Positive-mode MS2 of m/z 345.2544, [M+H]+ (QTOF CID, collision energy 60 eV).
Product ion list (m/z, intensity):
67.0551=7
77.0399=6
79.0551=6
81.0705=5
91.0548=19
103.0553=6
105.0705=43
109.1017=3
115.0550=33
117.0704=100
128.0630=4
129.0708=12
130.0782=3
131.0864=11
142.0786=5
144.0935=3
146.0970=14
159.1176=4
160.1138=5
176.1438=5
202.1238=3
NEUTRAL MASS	344.2464
PRECURSOR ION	C21H33N2O2+
FRAGMENTS	146.0970 C10H12N+, 131.0864 C10H11+, 129.0708 C10H9+, 117.0704 C9H9+, 115.0550 C9H7+, 105.0705 C8H9+, 91.0548 C7H7+, 67.0551 C5H7+
DIAGNOSTIC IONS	91.0548 = benzyl/tropylium, 77.0399 = phenyl
FORMULA	C21H32N2O2
RDBE	7
GROUPS	alcohol, urea, benzene ring
SMILES	CCC1(O)CCC(NC(=O)N2CCc3ccccc3C(C)(C)C2)CC1
